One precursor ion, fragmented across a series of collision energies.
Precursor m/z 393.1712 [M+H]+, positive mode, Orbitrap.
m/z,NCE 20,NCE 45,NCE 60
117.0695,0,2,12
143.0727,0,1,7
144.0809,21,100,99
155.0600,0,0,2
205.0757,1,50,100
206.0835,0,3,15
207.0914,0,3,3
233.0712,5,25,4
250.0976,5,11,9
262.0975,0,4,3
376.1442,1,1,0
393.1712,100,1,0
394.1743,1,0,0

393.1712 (C25H21N4O+) rules the low-energy spectrum, and 205.0757 (C14H9N2+) rules the high-energy one.
Fragments: 250.0976 C15H12N3O+, 233.0712 C15H9N2O+, 206.0835 C14H10N2+, 205.0757 C14H9N2+, 144.0809 C10H10N+
Formula: C25H20N4O
Smiles: O=C(NCCc1c[nH]c2ccccc12)c1cc(-c2cccnc2)nc2ccccc12
